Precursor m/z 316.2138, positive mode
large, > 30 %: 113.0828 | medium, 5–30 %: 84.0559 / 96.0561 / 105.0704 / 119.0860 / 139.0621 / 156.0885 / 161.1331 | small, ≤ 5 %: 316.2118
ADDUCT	[M+H]+
CANDIDATE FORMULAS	C14H26FN5O2 (-1.7 ppm), C17H25N5O (+1.9 ppm), C16H30ClN3O (-3.9 ppm), C12H25F4N5 (+6.1 ppm), C14H29N5OS (-8.7 ppm); 10 CHNOPSFCl formulas within 10 ppm
FORMULA	C17H25N5O
RDBE	8
NAME	1-[2,2-dimethyl-1-(2-methylphenyl)propyl]-3-[(1-methyl-1H-1,2,4-triazol-5-yl)methyl]urea
SMILES	N(Cc1ncnn1C)C(=O)NC(c1ccccc1C)C(C)(C)C
INSTRUMENT	Bruker timsTOF Pro 2
COLLISION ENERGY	20 eV
CCS	177.6
